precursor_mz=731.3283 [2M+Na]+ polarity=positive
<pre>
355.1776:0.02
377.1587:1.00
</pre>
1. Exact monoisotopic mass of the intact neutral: 354.1692
2. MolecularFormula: C19H22N4O3
3. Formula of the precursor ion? C38H44N8NaO6+
4. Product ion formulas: 377.1587 C19H22N4NaO3+
5. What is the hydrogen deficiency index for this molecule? 11
6. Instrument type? Bruker timsTOF Pro 2
7. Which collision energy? 40 eV
8. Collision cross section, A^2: 261.8
